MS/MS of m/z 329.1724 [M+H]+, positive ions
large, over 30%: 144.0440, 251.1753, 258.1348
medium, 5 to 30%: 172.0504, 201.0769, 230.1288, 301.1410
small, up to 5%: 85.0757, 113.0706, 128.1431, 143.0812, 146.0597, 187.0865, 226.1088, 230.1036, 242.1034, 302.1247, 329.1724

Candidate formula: C16H20N6O2. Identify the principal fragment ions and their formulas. 301.1410 C14H17N6O2+; 258.1348 C13H16N5O+; 230.1288 C13H16N3O+; 201.0769 C10H9N4O+; 144.0440 C9H6NO+. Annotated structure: CCNC(=O)N1CCN(C(=O)c2cccc(-n3ccnn3)c2)CC1. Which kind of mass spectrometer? Orbitrap ID-X. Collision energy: 20% (normalized).
